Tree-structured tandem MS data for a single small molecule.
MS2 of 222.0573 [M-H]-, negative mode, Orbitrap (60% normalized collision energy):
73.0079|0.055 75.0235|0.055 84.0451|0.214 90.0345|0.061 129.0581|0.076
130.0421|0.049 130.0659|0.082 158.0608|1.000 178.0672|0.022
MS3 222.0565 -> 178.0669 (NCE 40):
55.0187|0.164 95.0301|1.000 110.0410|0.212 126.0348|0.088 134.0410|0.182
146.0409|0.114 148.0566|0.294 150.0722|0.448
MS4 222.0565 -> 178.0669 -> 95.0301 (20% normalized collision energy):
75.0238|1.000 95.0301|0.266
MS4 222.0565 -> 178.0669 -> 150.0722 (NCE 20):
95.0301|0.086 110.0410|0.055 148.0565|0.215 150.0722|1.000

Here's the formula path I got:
C11H9FNO3- -(CO2)-> C10H9FNO- -(C4H5NO)-> C6H4F-
C11H9FNO3- -(CO2)-> C10H9FNO- -(CO)-> C9H9FN-
Best-fit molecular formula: C11H10FNO3. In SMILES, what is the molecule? O=C(O)c1cc(N2CCCC2=O)ccc1F.
